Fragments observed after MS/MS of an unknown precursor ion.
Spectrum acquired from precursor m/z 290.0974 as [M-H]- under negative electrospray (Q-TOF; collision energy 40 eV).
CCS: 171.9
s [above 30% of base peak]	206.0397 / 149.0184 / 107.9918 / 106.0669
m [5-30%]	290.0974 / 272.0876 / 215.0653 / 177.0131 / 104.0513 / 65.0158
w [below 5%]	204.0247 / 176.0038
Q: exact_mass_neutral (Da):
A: 291.1041
Q: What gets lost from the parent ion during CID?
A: H2O (water) to 272.0876
Q: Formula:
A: C14H17N3O2S
Q: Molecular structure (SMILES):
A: CN(C(=O)c1cc(-c2cccs2)n[nH]1)C1CCCC1O
